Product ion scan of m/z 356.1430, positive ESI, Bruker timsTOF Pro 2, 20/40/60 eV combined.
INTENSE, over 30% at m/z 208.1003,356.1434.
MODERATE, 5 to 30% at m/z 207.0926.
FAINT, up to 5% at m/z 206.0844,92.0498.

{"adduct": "[M+H]+", "formula": "C19H21N3O2S", "smiles": "Cc1cccn2cc(-c3ccc(S(=O)(=O)N4CCCCC4)cc3)nc12"}
